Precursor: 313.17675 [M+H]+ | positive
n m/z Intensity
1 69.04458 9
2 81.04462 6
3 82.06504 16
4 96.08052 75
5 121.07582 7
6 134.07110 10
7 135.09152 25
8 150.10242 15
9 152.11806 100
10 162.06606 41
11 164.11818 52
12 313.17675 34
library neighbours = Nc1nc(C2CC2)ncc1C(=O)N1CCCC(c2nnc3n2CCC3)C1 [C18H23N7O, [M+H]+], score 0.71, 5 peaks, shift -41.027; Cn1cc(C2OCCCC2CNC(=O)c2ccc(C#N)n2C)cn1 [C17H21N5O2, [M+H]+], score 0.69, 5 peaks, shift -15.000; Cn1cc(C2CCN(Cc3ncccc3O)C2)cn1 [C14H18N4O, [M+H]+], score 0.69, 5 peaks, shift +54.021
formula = C16H20N6O
smiles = COc1ccc2[nH]c(CN3CCC(c4ncc[nH]4)CC3)nc2n1
instrument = Orbitrap ID-X, MSn scans merged into one pseudo-MS2
collision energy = merged NCE 20/30/40/60
